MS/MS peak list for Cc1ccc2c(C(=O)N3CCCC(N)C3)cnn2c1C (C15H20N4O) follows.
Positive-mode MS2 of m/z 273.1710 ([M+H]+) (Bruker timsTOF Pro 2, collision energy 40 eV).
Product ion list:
# m/e  rel_int  ion
145.076  11  C9H9N2+
173.072  100  C10H9N2O+
Collision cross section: 166.1
